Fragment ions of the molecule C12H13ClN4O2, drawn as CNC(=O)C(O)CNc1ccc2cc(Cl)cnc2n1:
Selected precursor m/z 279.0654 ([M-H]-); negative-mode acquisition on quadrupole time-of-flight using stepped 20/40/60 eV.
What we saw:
strong (>30%): 192.034
medium (5-30%): 129.045 156.056 178.018 220.029 261.055 279.066
weak (<5%): 86.025 248.023
CCS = 160.6
